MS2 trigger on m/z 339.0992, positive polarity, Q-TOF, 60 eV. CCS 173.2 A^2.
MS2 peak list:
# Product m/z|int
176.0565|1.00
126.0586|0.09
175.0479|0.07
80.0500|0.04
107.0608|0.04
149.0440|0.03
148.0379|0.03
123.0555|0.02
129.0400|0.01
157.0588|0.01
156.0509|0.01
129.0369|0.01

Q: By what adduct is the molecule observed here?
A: [M+H]+
Q: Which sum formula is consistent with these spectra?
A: C13H17F3N2O3S
Q: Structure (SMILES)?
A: CC(C)CC(=O)Nc1cc(C(F)(F)F)ccc1NS(C)(=O)=O
Q: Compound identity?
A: N-[2-methanesulfonamido-5-(trifluoromethyl)phenyl]-3-methylbutanamide
